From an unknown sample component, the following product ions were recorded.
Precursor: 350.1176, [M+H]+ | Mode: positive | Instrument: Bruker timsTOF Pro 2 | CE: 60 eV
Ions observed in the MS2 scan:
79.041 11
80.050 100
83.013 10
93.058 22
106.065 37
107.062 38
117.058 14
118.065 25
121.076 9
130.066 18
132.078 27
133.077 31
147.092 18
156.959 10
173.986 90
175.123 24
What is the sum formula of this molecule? C16H19N3O4S. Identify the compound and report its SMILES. NS(=O)(=O)c1cc(C(=O)N2CCCCCC2c2ccncc2)co1.
